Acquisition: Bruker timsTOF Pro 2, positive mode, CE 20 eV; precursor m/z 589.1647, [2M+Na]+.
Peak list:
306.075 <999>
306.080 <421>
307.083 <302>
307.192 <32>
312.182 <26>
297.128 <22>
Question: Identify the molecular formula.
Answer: C13H17NO4S
Question: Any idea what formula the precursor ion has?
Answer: C26H34N2NaO8S2+
